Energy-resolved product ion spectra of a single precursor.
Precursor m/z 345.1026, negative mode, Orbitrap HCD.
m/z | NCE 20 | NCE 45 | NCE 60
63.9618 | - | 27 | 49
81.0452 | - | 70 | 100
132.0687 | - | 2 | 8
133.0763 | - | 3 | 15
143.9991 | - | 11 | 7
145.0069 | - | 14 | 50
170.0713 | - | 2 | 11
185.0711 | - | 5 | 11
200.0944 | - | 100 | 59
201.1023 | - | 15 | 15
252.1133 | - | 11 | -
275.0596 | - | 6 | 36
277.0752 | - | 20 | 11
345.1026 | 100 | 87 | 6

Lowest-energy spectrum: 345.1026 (C16H17N4O3S-) on top. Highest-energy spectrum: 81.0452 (C4H5N2-) on top.
adduct: [M-H]-
formula: C16H18N4O3S
smiles: Cn1cc(S(=O)(=O)Nc2ccc3c(c2)N(C(=O)C2CC2)CC3)cn1
